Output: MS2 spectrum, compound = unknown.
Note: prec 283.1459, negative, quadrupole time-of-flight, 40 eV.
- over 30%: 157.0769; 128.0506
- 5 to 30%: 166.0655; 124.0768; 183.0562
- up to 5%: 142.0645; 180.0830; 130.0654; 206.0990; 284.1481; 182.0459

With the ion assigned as [M-H]-, the free molecule has mass 283.1459 + 1.0073 = 284.1532.
Of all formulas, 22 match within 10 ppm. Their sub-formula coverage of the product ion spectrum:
C8H22FN6O2P +2.1 ppm, 98%
C17H20N2O2 +2.5 ppm, 98%
C7H18F2N8O2 +3.9 ppm, 98%
C10H17FN8O +7.9 ppm, 98%
Candidate C17H20N2O2 preferred (+2.5 ppm, RDBE 9); candidates such as C7H18F2N8O2 achieve the same coverage only with more heteroatom kinds.
Product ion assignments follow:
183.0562 C11H7N2O-, loss of C6H12O
157.0769 C10H9N2-, loss of C7H10O2
142.0645 C10H8N-, loss of C7H11NO2
128.0506 C9H6N-, loss of C8H13NO2
124.0768 C7H10NO-, loss of C10H9NO
Substructure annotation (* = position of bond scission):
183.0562 *C(=O)NCc1cnc2ccccc2c1
157.0769 *NCc1cnc2ccccc2c1
142.0645 *Cc1cnc2ccccc2c1
128.0506 *c1cnc2ccccc2c1
These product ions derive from CCC1OCCC1C(=O)NCc1cnc2ccccc2c1, molecular formula C17H20N2O2.
